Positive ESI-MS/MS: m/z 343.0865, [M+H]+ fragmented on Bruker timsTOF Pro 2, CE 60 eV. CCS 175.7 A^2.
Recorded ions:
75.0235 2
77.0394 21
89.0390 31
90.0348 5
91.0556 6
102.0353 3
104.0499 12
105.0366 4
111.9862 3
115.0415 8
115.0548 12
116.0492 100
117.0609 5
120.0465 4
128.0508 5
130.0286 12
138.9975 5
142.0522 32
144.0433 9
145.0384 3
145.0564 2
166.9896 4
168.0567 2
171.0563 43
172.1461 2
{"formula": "C16H14N4O3S", "groups": "ester, amide, methoxy, benzene ring, pyrazole, thiazole", "smiles": "COC(=O)c1sc(NC(=O)c2ccnn2-c2ccccc2)nc1C"}
